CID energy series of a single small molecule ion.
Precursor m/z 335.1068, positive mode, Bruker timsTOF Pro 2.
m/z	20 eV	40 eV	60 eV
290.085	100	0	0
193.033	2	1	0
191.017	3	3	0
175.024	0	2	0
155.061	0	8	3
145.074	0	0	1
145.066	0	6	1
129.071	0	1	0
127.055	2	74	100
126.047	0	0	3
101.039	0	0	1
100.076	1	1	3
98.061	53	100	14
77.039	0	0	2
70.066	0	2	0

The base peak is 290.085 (C15H16NO3S+) when the collision energy is low and 127.055 (C10H7+) when it is high.
{"adduct": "[M+H]+", "fragments": "290.085 C15H16NO3S+, 127.055 C10H7+, 98.061 C5H8NO+", "formula": "C16H18N2O4S", "name": "(2R,3S)-2-methyl-4-(naphthalene-2-sulfonyl)morpholine-3-carboxamide", "smiles": "CC1OCCN(S(=O)(=O)c2ccc3ccccc3c2)C1C(N)=O"}
